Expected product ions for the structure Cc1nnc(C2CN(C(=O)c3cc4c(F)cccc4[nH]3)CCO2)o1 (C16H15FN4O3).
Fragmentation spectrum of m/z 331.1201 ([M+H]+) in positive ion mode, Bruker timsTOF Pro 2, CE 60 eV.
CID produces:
162.036/43%  141.066/5%  134.040/65%  107.029/100%  86.060/7%  85.040/3%  83.024/3%
CCS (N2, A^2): 174.6
